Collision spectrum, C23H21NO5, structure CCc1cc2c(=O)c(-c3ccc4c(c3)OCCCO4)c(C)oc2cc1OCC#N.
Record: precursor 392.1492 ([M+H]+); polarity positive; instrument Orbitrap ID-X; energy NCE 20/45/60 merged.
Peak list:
[392.1490,100]
[352.1303,61]
[351.1228,88]
[339.0864,4]
[324.0993,15]
[323.0915,4]
[296.1046,12]
[163.0388,2]
